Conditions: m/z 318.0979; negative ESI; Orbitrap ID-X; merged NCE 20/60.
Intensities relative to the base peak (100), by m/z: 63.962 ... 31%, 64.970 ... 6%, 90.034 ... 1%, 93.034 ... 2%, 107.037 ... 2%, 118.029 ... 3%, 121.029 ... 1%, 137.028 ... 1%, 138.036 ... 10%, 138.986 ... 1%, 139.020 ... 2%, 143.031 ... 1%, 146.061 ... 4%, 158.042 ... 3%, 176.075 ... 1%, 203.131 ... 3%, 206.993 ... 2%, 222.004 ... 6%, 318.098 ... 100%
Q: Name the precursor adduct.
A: [M-H]-
Q: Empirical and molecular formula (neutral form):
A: C14H19F2NO3S
Q: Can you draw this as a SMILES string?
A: O=S(=O)(NC1CCCCCC1)c1ccc(OC(F)F)cc1
Q: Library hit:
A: N-cycloheptyl-4-(difluoromethoxy)benzenesulfonamide
